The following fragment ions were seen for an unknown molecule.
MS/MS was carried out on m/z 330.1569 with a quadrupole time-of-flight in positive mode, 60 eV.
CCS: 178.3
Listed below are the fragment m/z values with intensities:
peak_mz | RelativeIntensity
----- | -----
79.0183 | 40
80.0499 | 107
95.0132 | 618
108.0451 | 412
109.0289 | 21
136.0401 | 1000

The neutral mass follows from [M+H]+ as 330.1569 - 1.0073 = 329.1496 Da.
formula_candidates=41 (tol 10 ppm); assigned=C16H19N5O3; error=+2.5 ppm; rdbe=10
Peak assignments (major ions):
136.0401 C7H6NO2+, loss of C9H14N4O
108.0451 C6H6NO+, loss of C10H14N4O2
80.0499 C5H6N+, loss of C11H14N4O3
79.0183 C5H3O+, loss of C11H17N5O2
Assign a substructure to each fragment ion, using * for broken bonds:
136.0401 *C(=O)c1ccc(=O)n(C)c1
108.0451 *c1ccc(=O)n(C)c1
Correct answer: COc1ccnc(N2CCN(C(=O)c3ccc(=O)n(C)c3)CC2)n1 with formula C16H19N5O3
